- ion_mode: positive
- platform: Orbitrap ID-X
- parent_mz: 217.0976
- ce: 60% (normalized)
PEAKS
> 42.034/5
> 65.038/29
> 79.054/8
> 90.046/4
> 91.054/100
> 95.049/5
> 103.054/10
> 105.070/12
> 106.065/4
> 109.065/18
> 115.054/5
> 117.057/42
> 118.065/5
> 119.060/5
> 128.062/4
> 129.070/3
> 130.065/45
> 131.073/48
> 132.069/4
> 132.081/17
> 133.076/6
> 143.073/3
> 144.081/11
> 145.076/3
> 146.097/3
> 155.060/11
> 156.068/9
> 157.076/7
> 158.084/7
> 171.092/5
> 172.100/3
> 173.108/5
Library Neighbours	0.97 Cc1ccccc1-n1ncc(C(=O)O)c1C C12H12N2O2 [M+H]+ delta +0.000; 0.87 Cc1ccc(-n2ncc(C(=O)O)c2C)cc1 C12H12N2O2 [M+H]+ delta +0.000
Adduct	[M+H]+
Formula	C12H12N2O2
Fragments	173.108 C11H13N2+, 171.092 C11H11N2+, 158.084 C10H10N2+, 157.076 C10H9N2+, 156.068 C10H8N2+, 155.060 C10H7N2+, 91.054 C7H7+, 79.054 C6H7+
Groups	carboxylic acid, benzene ring, pyrazole
Smiles	Cc1cccc(-n2ncc(C(=O)O)c2C)c1
